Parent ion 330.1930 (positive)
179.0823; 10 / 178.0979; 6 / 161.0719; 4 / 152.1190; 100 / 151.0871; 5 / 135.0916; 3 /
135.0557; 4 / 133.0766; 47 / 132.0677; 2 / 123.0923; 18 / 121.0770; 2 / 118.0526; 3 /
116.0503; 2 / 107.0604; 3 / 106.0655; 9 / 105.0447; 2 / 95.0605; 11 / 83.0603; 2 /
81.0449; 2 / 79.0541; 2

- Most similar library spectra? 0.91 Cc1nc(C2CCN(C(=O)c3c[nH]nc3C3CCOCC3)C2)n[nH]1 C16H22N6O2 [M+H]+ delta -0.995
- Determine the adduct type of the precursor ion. [M+H]+
- Formula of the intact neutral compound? C17H23N5O2
- Assigned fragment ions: 152.1190 C8H14N3+, 133.0766 C8H9N2+, 123.0923 C7H11N2+
- Assigned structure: O=C(c1c[nH]nc1C1CCOCC1)N1CCCC(c2ncc[nH]2)C1
- Instrument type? Bruker timsTOF Pro 2
- Energy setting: 40 eV
- Collision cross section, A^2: 174.6
